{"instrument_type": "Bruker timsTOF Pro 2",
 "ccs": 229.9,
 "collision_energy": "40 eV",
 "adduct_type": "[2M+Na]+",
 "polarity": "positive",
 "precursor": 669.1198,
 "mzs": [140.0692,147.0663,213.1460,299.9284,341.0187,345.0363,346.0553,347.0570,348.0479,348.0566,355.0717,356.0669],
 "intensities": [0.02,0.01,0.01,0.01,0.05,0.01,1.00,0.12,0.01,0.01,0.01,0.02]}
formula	C15H17NO3S2
precursor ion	C30H34N2NaO6S4+
groups	sulfonamide, benzene ring, thiophene
name	N-[(2-cyclobutoxyphenyl)methyl]thiophene-3-sulfonamide
smiles	O=S(=O)(NCc1ccccc1OC1CCC1)c1ccsc1
